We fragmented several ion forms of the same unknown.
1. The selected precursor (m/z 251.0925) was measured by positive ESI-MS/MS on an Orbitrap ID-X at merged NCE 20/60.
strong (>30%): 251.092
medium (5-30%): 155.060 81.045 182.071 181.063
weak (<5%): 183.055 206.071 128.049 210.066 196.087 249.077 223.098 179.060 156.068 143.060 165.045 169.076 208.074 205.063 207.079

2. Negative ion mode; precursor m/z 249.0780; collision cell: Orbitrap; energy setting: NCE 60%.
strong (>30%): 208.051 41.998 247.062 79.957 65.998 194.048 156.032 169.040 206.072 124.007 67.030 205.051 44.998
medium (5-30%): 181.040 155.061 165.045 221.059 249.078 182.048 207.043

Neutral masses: 250.0852 from 251.0925 as [M+H]+; 250.0853 from 249.0780 as [M-H]-.
{"formula": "C14H10N4O", "fragments": "from the [M+H]+ precursor, 182.071 C11H8N3+; 181.063 C11H7N3+", "name": "Olprinone", "smiles": "Cc1[nH]c(=O)c(C#N)cc1-c1ccc2nccn2c1"}
